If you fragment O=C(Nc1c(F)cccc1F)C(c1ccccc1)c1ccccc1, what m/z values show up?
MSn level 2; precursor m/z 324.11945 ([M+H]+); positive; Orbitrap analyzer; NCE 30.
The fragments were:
m/z 167.08553; ab 239; ann C13H11+
m/z 218.07787; ab 999; ann C13H10F2N+
m/z 246.07278; ab 94; ann C14H10F2NO+
m/z 324.11969; ab 64; ann C20H16F2NO+
